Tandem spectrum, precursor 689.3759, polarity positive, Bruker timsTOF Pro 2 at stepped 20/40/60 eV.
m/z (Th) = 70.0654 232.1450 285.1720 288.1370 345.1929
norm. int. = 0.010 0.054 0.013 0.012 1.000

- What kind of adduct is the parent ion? [2M+H]+
- Which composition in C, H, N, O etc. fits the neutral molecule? C18H24N4O3
- Which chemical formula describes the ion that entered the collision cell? C36H49N8O6+
- Give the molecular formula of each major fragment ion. 345.1929 C18H25N4O3+; 232.1450 C13H18N3O+
- Any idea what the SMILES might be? COCc1cc(C(=O)Nc2cc(C)cc(N3CCN(C)CC3)c2)no1
